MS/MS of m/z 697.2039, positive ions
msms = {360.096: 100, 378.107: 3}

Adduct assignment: [2M+Na]+
Determine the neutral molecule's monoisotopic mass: 337.1072
What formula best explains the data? C13H18F3N3O2S
Instrument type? Bruker timsTOF Pro 2
Collision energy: 20 eV
CCS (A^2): 262.0
